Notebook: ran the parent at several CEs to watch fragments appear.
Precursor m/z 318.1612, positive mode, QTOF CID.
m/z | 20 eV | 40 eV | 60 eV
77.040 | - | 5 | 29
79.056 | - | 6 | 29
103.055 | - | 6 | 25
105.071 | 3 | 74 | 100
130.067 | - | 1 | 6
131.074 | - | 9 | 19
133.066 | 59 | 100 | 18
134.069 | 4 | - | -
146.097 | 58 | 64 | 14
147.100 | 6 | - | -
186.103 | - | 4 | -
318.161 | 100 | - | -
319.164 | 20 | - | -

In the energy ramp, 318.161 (C20H20N3O+) starts as the base peak and 105.071 (C8H9+) ends as it.
{"adduct": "[M+H]+", "formula": "C20H19N3O", "smiles": "c1(C)cccc(C(=O)N(C)c2ccc(-c3ccccc3)nn2)c1C"}
